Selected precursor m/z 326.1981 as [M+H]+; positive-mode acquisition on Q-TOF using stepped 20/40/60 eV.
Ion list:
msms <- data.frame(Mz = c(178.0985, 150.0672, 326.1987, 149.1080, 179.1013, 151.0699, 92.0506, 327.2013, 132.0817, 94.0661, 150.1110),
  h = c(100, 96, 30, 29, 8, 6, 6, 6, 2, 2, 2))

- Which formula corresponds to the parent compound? C18H23N5O
- Best-matching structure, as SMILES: Cn1nc(C2CCC2)cc1NC(=O)N(Cc1cccnc1)C1CC1
